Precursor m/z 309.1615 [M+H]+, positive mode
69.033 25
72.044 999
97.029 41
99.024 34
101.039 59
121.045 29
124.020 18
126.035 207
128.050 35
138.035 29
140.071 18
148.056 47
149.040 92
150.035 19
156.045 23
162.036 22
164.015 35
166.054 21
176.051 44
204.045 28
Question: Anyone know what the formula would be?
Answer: C16H21FN2O3
Question: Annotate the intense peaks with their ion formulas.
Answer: 176.051 C10H7FNO+; 149.040 C9H6FO+; 148.056 C9H7FN+; 126.035 C6H5FNO+; 72.044 C3H6NO+
Question: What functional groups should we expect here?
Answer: amide, benzene ring, aryl fluoride
Question: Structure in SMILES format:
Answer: CC(C)Oc1ccc(NC(=O)C2(C(=O)N(C)C)CC2)c(F)c1
Question: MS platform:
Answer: Bruker timsTOF Pro 2
Question: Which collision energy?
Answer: 60 eV
Question: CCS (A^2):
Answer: 177.6
